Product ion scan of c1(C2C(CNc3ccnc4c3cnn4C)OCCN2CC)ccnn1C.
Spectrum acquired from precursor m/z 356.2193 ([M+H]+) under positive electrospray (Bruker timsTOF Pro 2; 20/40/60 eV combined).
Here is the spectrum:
161.0829 100
356.2205 85
114.0918 13
125.0714 9
126.0919 8
133.0629 6
83.0609 4
196.1451 4
